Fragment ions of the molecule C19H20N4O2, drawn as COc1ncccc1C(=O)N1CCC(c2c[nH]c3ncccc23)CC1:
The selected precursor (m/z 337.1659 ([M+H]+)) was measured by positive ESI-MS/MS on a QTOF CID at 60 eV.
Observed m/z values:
strong (>30%): 136.0402 [C7H6NO2+] 78.0351 [C5H4N+]
medium (5-30%): 159.0927 [C10H11N2+] 145.0769 [C9H9N2+] 131.0618 [C8H7N2+] 119.0615 [C7H7N2+] 108.0454 [C6H6NO+] 106.0297 [C6H4NO+] 80.0506 [C5H6N+]
weak (<5%): 200.1191 [C12H14N3+] 157.0769 [C10H9N2+] 144.0689 [C9H8N2+] 122.0246 [C6H4NO2+] 118.0533 [C7H6N2+]
